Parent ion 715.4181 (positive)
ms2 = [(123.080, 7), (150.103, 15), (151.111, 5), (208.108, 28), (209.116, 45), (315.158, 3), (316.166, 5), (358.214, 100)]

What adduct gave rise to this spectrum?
[2M+H]+
Formula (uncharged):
C20H27N3O3
Inferred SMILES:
COC(=O)C1CCc2nnc(COc3cc(C)ccc3C(C)C)n2CC1
Proper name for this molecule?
methyl 3-{[5-methyl-2-(propan-2-yl)phenoxy]methyl}-5H,6H,7H,8H,9H-[1,2,4]triazolo[4,3-a]azepine-7-carboxylate
Which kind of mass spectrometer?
Bruker timsTOF Pro 2
Which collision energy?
60 eV
CCS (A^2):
279.1
